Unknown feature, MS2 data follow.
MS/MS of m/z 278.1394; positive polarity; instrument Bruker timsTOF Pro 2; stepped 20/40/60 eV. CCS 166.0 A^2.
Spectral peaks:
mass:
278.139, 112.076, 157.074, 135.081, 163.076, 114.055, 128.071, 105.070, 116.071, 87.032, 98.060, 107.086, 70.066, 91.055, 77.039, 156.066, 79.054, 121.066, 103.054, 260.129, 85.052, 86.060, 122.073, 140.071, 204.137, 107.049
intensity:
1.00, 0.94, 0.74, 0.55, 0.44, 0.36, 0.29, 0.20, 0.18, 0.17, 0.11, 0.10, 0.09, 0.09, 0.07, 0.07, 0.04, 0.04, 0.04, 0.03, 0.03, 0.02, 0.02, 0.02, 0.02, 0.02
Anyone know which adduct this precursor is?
[M+H]+
Give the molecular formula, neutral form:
C15H19NO4
Structure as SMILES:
Cc1cccc(C)c1OCC(=O)N1CCC(C(=O)O)C1
